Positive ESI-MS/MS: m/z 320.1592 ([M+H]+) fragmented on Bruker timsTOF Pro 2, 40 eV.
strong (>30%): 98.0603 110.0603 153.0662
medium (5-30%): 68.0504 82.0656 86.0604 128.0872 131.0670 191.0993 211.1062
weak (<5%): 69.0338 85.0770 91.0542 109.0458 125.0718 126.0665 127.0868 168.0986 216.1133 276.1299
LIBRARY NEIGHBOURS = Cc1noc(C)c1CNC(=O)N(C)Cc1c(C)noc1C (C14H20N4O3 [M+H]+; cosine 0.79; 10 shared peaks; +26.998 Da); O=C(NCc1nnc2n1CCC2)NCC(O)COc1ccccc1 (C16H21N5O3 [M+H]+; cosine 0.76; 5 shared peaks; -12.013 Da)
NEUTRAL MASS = 319.1508
FORMULA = C14H20F3N3O2
FRAGMENTS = 153.0662 C7H9N2O2+; 110.0603 C6H8NO+; 98.0603 C5H8NO+
SMILES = Cc1noc(C)c1CNC(=O)NC(C1CCCC1)C(F)(F)F
